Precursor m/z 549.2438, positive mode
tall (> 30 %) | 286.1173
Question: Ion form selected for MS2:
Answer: [2M+Na]+
Question: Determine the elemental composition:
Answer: C13H17N3O3
Question: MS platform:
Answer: Bruker timsTOF Pro 2
Question: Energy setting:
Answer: 60 eV
Question: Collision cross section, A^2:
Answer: 236.8
